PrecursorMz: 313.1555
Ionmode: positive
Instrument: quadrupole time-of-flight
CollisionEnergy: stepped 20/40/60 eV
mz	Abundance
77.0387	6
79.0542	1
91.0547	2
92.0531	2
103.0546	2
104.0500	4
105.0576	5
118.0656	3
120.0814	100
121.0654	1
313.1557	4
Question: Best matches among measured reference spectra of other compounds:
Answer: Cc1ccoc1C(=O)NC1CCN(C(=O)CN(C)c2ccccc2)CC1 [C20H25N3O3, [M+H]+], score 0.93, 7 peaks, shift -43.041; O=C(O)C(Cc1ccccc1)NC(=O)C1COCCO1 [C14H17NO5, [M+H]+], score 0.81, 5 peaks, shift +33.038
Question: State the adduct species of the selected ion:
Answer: [M+H]+
Question: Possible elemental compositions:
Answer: C11H20N8OS (+0.5 ppm), C18H20N2O3 (+2.7 ppm), C17H25ClO3 (-3.2 ppm), C15H21F5O (-9.7 ppm); 36 CHNOPSFCl formulas within 10 ppm
Question: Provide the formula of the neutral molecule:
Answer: C18H20N2O3
Question: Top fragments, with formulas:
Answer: 120.0814 C8H10N+; 105.0576 C7H7N+; 104.0500 C7H6N+; 77.0387 C6H5+
Question: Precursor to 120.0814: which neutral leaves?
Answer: C10H11NO3
Question: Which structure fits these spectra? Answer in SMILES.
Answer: COC(=O)c1ccc(CNC(=O)CN(C)c2ccccc2)cc1
